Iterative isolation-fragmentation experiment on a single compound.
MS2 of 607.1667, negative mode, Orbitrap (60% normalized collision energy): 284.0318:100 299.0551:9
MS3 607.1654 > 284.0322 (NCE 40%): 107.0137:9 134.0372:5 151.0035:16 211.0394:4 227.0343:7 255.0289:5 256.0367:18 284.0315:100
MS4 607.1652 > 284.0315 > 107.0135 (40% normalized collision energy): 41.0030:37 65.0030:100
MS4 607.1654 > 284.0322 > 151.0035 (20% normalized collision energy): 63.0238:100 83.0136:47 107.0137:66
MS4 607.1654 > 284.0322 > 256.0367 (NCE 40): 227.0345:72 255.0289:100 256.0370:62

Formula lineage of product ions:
C28H31O15- -(C13H23O9)-> C15H8O6- -(C9H5O4)-> C6H3O2-
C28H31O15- -(C13H23O9)-> C15H8O6- -(CO)-> C14H8O5-
- Adduct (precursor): [M-H]-
- Best-fit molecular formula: C28H32O15
- 2D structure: COc1ccc(-c2cc(=O)c3c(O)cc(OC4OC(COC5OC(C)C(O)C(O)C5O)C(O)C(O)C4O)cc3o2)cc1O
- Common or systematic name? diosmin
- Natural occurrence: Citrus reticulata, Citrus deliciosa and 19 more
